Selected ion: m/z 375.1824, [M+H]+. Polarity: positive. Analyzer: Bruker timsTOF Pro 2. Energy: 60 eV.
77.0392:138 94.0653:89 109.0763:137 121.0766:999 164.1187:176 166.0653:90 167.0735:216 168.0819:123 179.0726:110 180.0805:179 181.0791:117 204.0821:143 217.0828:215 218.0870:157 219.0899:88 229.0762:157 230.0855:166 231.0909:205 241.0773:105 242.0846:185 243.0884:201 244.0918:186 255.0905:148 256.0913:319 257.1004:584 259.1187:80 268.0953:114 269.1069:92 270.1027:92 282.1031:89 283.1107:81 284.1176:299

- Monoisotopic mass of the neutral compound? 374.1743
- Possible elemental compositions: C22H22N4O2 (+2.3 ppm), C15H32Cl2N2O4 (+3.2 ppm), C19H26ClF3N2 (+3.9 ppm); 82 CHNOPSFCl formulas within 10 ppm
- Formula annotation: C22H22N4O2
- Interpreted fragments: 284.1176 C19H14N3+, 242.0846 C17H10N2+, 231.0909 C16H11N2+, 167.0735 C12H9N+, 121.0766 C7H9N2+
- Do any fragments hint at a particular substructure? 77.0392 = phenyl
- Identify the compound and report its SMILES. CCN1CC(=Cc2cnn3c2CCC3)c2nc3ccccc3c(C(=O)O)c2C1
